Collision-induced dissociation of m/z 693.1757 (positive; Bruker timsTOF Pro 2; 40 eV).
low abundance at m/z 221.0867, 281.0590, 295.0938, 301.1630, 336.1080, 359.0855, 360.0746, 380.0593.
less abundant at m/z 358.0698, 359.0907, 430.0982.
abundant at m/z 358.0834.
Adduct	[2M+Na]+
Neutral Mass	335.0940
Precursor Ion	C30H34N6NaO8S2+
Fragments	358.0834 C15H17N3NaO4S+
Formula	C15H17N3O4S
Rdbe	9
Groups	carboxylic acid, sulfonamide, benzene ring
Smiles	CC(C)c1ccc(C(=O)O)cc1S(=O)(=O)NCc1cccnn1
